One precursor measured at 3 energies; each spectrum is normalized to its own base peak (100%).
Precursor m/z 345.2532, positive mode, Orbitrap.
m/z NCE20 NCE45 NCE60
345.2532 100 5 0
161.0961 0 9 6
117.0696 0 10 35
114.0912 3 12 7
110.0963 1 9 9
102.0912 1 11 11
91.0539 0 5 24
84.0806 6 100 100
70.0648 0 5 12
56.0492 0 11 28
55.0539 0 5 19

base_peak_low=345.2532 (C21H33N2O2+); base_peak_high=84.0806 (C5H10N+)
What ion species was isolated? [M+H]+
Annotate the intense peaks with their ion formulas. 117.0696 C9H9+, 114.0912 C6H12NO+, 102.0912 C5H12NO+, 91.0539 C7H7+, 84.0806 C5H10N+, 70.0648 C4H8N+, 56.0492 C3H6N+, 55.0539 C4H7+
Give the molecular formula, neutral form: C21H32N2O2
Structural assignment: COC1CCN(C2CCN(C(=O)CCCCc3ccccc3)CC2)C1
